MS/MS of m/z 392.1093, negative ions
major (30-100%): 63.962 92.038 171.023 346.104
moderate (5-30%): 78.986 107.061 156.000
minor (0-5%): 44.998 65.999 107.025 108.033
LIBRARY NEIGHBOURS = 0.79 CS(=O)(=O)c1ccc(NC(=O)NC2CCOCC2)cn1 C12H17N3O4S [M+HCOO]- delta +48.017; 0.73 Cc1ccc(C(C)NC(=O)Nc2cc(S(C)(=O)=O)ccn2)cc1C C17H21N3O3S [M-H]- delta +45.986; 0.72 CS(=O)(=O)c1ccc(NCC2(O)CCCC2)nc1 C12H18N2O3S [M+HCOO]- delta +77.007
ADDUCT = [M+HCOO]-
CANDIDATE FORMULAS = C18H22NO2PS (+0.6 ppm), C14H19F2N3O3S (-1.2 ppm), C10H22ClN3O8 (+4.5 ppm); 35 CHNOPSFCl formulas within 5 ppm
FORMULA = C14H19F2N3O3S
NEUTRAL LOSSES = CH2O2 (formic acid from the adduct) to 346.104
RDBE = 6
GROUPS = sulfone; urea; pyridine
SMILES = CS(=O)(=O)c1ccnc(NC(=O)NCCC2CCC(F)(F)C2)c1
INSTRUMENT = Orbitrap ID-X, MSn scans merged into one pseudo-MS2
COLLISION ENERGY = stepped or merged NCE 15/20/40/60
